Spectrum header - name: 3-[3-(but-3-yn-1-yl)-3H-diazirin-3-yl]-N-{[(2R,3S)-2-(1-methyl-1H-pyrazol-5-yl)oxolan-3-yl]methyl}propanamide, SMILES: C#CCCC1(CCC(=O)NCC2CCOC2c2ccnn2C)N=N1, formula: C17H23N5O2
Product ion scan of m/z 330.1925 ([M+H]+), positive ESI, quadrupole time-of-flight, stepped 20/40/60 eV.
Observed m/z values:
77.0384 <0.19> [C6H5+]  91.0543 <0.12> [C7H7+]  95.0620 <0.14> [C5H7N2+]  122.0838 <0.11> [C7H10N2+]  123.0917 <0.13> [C7H11N2+]  135.0921 <0.14> [C8H11N2+]  153.1031 <1.00> [C8H13N2O+]  165.1031 <0.56> [C9H13N2O+]
Collision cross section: 169.2
